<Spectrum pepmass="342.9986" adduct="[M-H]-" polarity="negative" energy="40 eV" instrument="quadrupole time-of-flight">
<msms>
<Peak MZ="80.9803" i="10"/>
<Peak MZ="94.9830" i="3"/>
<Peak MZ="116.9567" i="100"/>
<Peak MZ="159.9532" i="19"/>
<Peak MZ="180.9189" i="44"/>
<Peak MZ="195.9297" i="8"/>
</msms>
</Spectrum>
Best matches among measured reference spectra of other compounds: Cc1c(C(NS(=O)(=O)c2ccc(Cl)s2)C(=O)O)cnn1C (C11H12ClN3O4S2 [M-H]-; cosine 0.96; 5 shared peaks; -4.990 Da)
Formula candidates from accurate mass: C10H7F2N6O2PS (+0.5 ppm), C13H13ClN2O3S2 (+0.8 ppm), C9F4N8O3 (+8.5 ppm), C9H11Cl2FN4O5 (-9.2 ppm); 144 CHNOPSFCl formulas within 10 ppm
Anyone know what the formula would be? C13H13ClN2O3S2
Can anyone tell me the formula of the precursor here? C13H12ClN2O3S2-
2D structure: NC(=O)C(Cc1ccccc1)NS(=O)(=O)c1ccc(Cl)s1
